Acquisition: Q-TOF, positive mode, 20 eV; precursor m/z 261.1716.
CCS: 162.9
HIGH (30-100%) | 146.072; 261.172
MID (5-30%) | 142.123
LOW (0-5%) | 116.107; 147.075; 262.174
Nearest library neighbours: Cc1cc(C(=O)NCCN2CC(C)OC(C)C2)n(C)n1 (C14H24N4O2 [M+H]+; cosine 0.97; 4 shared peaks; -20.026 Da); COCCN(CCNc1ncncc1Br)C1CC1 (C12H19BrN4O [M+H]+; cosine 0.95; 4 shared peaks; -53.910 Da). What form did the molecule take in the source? [M+H]+. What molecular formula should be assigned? C14H20N4O. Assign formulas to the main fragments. 146.072 C8H8N3+, 142.123 C8H16NO+. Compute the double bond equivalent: 7. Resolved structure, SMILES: N#Cc1ccc(NCCN2CCC(CO)CC2)nc1.
